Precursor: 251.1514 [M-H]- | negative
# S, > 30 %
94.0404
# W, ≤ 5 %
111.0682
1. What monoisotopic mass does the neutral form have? 252.1586
2. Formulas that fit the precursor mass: C12H20N4O2 (+0.2 ppm), C7H21ClN8 (+3.6 ppm), C9H21FN4O3 (-4.3 ppm), C11H25ClN2O2 (-7.1 ppm), C10H19F3N4 (+9.9 ppm); 7 CHNOPSFCl formulas within 10 ppm
3. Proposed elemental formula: C12H20N4O2
4. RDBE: 5
5. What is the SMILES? OC1(CC(=O)NC(C)c2nc[nH]n2)CCCCC1
6. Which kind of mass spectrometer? Bruker timsTOF Pro 2
7. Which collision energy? 60 eV
8. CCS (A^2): 180.6
